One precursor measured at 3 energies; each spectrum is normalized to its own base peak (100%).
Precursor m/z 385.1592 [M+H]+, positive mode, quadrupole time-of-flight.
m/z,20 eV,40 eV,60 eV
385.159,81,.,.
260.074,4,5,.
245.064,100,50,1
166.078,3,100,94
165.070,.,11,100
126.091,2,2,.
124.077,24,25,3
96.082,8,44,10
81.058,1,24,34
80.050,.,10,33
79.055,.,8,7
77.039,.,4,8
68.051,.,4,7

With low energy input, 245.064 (C14H13O2S+) is the prominent product ion; with high energy input, 165.070 (C13H9+) is.
fragments	245.064 C14H13O2S+; 166.078 C13H10+; 165.070 C13H9+; 124.077 C7H10NO+; 96.082 C6H10N+; 81.058 C5H7N+; 80.050 C5H6N+
formula	C21H24N2O3S
smiles	CCc1onc(C)c1CNC(c1ccccc1)c1cccc(S(C)(=O)=O)c1
